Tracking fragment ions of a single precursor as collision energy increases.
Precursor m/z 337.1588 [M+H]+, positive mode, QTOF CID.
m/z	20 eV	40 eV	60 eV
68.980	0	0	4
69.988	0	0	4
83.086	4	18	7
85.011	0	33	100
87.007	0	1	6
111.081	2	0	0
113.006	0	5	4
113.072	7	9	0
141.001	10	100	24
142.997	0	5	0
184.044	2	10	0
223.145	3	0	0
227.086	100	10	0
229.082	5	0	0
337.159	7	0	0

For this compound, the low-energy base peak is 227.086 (C10H15N2O2S+) and the high-energy base peak is 85.011 (C4H5S+).
What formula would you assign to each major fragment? 227.086 C10H15N2O2S+, 141.001 C6H5O2S+, 85.011 C4H5S+, 83.086 C6H11+. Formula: C17H24N2O3S. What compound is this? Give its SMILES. CSc1ccc(C(=O)N2CCN(C(=O)CC3CCCC3)CC2)o1.
